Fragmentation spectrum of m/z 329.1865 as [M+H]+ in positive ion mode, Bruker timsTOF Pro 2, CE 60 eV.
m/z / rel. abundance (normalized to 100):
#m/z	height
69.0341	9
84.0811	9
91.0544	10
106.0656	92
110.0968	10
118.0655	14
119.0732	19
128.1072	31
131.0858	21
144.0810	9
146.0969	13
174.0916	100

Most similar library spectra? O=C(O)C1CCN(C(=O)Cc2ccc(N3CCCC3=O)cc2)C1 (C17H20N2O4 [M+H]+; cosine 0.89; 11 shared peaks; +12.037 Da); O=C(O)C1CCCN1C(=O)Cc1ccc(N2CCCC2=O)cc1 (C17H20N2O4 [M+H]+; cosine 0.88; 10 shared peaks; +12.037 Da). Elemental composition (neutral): C19H24N2O3. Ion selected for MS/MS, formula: C19H25N2O3+. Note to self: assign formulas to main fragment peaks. 174.0916 C11H12NO+; 131.0858 C10H11+; 128.1072 C7H14NO+; 119.0732 C8H9N+; 106.0656 C7H8N+. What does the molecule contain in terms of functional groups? amide, lactam, benzene ring, morpholine. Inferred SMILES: O=C1CCCN1c1ccc(CC(=O)N2CCOC3CCCC32)cc1.
